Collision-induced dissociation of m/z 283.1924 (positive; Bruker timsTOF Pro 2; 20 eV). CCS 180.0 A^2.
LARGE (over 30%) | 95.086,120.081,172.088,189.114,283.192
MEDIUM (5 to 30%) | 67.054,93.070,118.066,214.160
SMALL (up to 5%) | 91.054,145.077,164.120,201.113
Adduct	[M+H]+
Neutral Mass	282.1844
Precursor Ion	C17H23N4+
Diagnostic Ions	91.054 = benzyl/tropylium
Formula	C17H22N4
Smiles	C1C(NCc2ccc(Cn3cncn3)cc2)CC12CCC2
Name	N-({4-[(1H-1,2,4-triazol-1-yl)methyl]phenyl}methyl)spiro[3.3]heptan-2-amine
